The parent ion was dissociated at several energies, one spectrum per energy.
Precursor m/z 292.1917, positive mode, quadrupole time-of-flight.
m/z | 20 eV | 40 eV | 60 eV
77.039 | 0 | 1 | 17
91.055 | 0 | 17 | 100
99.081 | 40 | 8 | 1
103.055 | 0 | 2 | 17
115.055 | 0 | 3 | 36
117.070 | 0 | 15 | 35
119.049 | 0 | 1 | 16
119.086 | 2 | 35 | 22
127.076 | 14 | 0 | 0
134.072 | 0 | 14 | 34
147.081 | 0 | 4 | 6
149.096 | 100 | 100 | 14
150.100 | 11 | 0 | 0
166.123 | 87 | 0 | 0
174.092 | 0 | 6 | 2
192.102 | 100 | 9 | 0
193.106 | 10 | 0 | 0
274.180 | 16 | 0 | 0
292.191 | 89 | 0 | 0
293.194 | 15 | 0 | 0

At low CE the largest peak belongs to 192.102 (C11H14NO2+); by high CE, 91.055 (C7H7+) is largest.
1. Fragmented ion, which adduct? [M+H]+
2. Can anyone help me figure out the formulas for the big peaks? 274.180 C17H24NO2+; 192.102 C11H14NO2+; 166.123 C10H16NO+; 149.096 C10H13O+; 134.072 C9H10O+; 127.076 C7H11O2+; 119.086 C9H11+; 119.049 C8H7O+
3. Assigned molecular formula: C17H25NO3
4. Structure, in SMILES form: COc1cc(CCNC(=O)C2CCCOC2C)ccc1C
5. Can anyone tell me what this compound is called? N-[2-(3-methoxy-4-methylphenyl)ethyl]-2-methyloxane-3-carboxamide
